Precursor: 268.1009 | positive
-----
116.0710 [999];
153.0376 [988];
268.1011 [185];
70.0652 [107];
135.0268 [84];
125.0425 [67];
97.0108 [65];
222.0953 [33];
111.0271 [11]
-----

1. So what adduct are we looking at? [M+H]+
2. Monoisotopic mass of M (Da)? 267.0929
3. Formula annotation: C13H17NO3S
4. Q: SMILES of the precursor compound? O=C(O)C1CCCN1C(=O)CCCc1cccs1
5. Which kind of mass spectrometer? Bruker timsTOF Pro 2
6. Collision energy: 20 eV
7. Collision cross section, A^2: 156.1
